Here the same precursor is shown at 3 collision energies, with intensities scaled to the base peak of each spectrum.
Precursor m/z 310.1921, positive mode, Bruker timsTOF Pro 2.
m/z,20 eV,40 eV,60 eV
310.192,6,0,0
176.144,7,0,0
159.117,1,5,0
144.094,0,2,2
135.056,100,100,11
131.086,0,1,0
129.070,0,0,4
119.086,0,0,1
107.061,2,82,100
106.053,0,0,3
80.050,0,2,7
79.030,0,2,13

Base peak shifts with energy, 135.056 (C7H7N2O+) first, then 107.061 (C6H7N2+) at the top of the ramp.
Precursor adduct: [M+H]+
What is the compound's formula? C19H23N3O
Annotated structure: Cc1ccc(C)c(C2CCCN2C(=O)CCc2cnccn2)c1
